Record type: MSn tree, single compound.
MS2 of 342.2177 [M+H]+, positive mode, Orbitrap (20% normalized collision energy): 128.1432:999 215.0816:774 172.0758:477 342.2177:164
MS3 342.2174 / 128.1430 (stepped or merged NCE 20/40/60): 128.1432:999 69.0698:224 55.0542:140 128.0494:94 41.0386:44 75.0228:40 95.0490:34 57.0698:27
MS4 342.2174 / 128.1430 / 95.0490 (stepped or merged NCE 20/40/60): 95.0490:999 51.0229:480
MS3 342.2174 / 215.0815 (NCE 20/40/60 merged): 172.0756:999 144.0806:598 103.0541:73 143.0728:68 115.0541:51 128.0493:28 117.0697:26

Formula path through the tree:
C20H28N3O2+, minus C12H10N2O2 gives C8H18N+
C20H28N3O2+, minus C8H17N gives C12H11N2O2+
Formula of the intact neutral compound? C20H27N3O2
Tentative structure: CC(C)C1CCCN(C(=O)NCc2cc3ccccc3n(C)c2=O)C1
